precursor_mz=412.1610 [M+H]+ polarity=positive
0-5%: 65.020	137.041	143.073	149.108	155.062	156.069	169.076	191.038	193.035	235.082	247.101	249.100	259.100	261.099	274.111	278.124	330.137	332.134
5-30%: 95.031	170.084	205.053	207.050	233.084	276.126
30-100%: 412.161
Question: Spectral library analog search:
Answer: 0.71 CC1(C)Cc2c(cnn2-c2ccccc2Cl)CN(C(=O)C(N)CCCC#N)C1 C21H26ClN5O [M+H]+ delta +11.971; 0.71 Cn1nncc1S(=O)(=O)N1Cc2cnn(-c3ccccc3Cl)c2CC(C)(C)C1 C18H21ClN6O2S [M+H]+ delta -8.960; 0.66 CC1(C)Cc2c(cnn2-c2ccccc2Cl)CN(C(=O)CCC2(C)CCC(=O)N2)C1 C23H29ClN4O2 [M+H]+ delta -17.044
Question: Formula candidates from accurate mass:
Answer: C20H24ClF2N3O2 (+2.9 ppm), C14H26ClN5O7 (+4.0 ppm), C10H28ClF2N9S2 (-6.9 ppm); 139 CHNOPSFCl formulas within 10 ppm
Question: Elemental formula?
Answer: C20H24ClF2N3O2
Question: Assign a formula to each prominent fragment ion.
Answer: 276.126 C15H19ClN3+, 233.084 C13H14ClN2+, 95.031 C3H5F2O+
Question: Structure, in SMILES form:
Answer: CC1(C)Cc2c(cnn2-c2ccccc2Cl)CN(C(=O)CCOCC(F)F)C1
Question: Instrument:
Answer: Bruker timsTOF Pro 2
Question: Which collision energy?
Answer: 20/40/60 eV combined
Question: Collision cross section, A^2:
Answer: 185.7
